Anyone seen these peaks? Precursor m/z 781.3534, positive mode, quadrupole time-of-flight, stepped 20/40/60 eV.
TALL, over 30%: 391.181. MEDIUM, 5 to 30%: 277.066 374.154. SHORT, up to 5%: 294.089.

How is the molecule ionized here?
[2M+H]+
Composition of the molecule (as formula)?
C19H26N4O3S
Top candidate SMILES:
Cc1nc2cc(C(=O)NC3CCCCC3N)ccc2n1C1CCS(=O)(=O)C1
